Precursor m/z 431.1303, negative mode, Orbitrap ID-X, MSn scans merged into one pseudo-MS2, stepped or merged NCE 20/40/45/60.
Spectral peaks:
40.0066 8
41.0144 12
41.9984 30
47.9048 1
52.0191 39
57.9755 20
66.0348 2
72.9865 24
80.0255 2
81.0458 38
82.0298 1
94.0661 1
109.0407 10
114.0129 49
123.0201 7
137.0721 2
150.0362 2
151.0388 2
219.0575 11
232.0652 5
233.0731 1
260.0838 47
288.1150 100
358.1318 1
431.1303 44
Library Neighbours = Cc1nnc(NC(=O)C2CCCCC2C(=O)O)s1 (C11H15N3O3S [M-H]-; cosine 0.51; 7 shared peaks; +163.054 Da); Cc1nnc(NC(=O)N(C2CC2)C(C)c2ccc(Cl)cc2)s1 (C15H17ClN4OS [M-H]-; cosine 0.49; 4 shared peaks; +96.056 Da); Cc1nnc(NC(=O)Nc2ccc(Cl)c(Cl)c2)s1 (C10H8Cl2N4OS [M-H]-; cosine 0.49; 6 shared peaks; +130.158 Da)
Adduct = [M-H]-
Formula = C19H21FN6O3S
Diagnostic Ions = 41.9984 = cyanate
Smiles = Cc1nnc(NC(=O)CN2CCC3(CC2)NC(=O)N(Cc2ccc(F)cc2)C3=O)s1
